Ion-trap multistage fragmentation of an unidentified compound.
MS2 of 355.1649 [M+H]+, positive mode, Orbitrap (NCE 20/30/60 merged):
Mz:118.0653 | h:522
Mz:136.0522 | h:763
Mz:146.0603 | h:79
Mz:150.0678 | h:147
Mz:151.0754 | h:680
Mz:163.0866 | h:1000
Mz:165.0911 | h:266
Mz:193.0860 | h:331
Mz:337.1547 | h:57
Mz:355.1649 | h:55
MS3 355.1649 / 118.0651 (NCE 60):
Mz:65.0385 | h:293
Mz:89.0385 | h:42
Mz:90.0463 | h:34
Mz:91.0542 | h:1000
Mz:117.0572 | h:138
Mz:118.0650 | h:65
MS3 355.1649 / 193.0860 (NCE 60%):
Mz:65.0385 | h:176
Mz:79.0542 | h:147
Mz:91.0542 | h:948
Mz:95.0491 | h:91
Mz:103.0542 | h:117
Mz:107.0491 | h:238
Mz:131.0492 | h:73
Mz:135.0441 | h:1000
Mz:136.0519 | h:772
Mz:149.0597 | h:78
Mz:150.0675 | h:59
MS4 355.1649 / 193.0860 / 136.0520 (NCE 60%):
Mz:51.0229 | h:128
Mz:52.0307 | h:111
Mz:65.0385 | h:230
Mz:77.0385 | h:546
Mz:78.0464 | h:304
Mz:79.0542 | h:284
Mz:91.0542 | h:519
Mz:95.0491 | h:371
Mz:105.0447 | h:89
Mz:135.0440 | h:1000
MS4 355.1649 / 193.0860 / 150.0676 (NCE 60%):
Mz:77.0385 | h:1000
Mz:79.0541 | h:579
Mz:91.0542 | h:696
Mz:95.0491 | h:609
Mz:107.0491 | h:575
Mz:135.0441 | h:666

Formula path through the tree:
C20H23N2O4+, minus C12H15NO4 gives C8H8N+
C20H23N2O4+, minus C9H10N2O gives C11H13O3+, minus C3H5O gives C8H8O2+
C20H23N2O4+, minus C9H10N2O gives C11H13O3+, minus C2H3O gives C9H10O2+
Formula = C20H22N2O4
Smiles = COc1cccc(CCC(=O)NC2Cc3ccccc3NC2=O)c1OC
